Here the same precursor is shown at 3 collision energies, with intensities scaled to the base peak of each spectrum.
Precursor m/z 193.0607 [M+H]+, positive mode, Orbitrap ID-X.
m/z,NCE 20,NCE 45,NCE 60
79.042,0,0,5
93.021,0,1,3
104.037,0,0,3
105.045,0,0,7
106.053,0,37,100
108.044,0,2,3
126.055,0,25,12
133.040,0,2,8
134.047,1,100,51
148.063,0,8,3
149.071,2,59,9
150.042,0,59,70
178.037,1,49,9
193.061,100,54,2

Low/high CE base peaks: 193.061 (C9H9N2O3+) / 106.053 (C6H6N2+).
Exercise: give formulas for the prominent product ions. 178.037 C8H6N2O3+, 150.042 C7H6N2O2+, 149.071 C8H9N2O+, 134.047 C7H6N2O+, 106.053 C6H6N2+
MolecularFormula: C9H8N2O3
Which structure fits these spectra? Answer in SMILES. COc1ccn2c(C(=O)O)cnc2c1
Which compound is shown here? 7-METHOXYIMIDAZO[1,2-A]PYRIDINE-3-CARBOXYLIC ACID
